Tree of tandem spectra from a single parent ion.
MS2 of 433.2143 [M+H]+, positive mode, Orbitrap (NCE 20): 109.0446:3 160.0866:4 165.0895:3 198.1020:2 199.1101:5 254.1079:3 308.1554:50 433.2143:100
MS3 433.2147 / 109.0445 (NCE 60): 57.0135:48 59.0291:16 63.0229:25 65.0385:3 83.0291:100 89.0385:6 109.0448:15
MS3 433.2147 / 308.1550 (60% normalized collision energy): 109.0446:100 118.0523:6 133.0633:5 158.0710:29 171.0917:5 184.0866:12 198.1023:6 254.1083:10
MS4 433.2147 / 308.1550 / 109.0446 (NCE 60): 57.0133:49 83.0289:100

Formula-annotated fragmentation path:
C24H26FN6O+, minus C17H20N6O gives C7H6F+
C24H26FN6O+, minus C5H7N3O gives C19H19FN3+, minus C12H13N3 gives C7H6F+
Write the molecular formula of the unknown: C24H25FN6O
What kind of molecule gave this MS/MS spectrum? Benzimidazoles
Identify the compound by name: Mizolastine
Annotated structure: CN(c1nccc(=O)[nH]1)C1CCN(c2nc3ccccc3n2Cc2ccc(F)cc2)CC1
